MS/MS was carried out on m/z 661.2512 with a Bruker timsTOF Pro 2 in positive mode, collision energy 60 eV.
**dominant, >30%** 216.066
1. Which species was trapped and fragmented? [2M+H]+
2. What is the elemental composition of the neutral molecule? C17H18N2O5
3. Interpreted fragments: 216.066 C12H10NO3+
4. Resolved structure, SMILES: O=C1CC(Cc2ccc(C(=O)N3CCCC3C(=O)O)cc2)C(=O)N1
